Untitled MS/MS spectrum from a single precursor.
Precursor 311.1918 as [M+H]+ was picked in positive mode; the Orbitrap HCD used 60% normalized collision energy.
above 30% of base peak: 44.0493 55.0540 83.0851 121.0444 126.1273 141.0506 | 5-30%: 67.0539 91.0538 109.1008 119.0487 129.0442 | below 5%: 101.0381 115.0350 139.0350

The [M+H]+ assignment implies a neutral mass of 311.1918 - 1.0073 = 310.1845 Da.
A 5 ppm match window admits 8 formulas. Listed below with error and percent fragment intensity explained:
C20H23FN2 0.0 ppm, 73%
C13H31N2O2PS +0.4 ppm, 56%
C10H21F3N8 +1.3 ppm, 57%
C12H27FN4O2S +2.1 ppm, 56%
C17H24F2N2O -3.7 ppm, 95%
Since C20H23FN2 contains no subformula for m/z 141.0506, and C17H24F2N2O yields C8H7F2+, the latter is preferred.
The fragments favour C17H24F2N2O (-3.7 ppm; RDBE 6).
Breaking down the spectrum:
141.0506 C8H7F2+, loss of C9H18N2O
126.1273 C8H16N+, loss of C9H9F2NO
83.0851 C6H11+, loss of C11H14F2N2O
55.0540 C4H7+, loss of C13H18F2N2O
44.0493 C2H6N+, loss of C15H19F2NO
Explained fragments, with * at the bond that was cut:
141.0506 *C(C)c1ccc(F)c(F)c1
126.1273 *C(N)CC1CCCCC1
83.0851 *C1CCCCC1
Structure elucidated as CC(NC(=O)C(N)CC1CCCCC1)c1ccc(F)c(F)c1; its formula is C17H24F2N2O.
Be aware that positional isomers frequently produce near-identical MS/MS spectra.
